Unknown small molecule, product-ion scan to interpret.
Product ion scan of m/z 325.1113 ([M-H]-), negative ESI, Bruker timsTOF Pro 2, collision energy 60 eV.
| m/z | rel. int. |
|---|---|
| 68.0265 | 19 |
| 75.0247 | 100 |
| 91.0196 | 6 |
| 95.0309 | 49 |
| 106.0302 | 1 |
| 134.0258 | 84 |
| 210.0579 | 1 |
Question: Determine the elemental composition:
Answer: C17H15FN4O2
Question: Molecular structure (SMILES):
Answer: O=C(Nc1cccc(OCCn2cncn2)c1)c1ccccc1F
